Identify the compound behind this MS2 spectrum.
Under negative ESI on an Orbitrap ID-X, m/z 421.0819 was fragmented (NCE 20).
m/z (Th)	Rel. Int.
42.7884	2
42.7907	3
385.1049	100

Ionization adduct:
[M+Cl]-
What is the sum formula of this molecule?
C17H18ClF3N4O
Tentative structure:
c1(-c2ccccc2Cl)cc(C(=O)NCC2CCN(CC(F)(F)F)C2)[nH]n1
